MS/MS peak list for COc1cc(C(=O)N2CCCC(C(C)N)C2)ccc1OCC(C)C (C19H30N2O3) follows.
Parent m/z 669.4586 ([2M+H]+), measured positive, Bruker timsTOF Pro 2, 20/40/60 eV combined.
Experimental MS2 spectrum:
strong (>30%): 207.1025 [C12H15O3+] 335.2339 [C19H31N2O3+]
medium (5-30%): 151.0397 [C8H7O3+] 318.2063 [C19H28NO3+]
Ion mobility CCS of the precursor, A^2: 266.4
